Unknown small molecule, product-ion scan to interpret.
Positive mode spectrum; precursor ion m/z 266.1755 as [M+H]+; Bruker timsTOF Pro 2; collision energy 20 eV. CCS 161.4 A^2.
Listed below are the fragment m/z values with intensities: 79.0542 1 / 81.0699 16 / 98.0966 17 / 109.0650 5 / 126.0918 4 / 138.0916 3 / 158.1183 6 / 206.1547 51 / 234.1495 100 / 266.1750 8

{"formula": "C15H23NO3", "smiles": "C1(CNC(=O)C2CC=CCC2)(C(=O)OC)CCCC1", "name": "methyl 1-{[(cyclohex-3-en-1-yl)formamido]methyl}cyclopentane-1-carboxylate"}
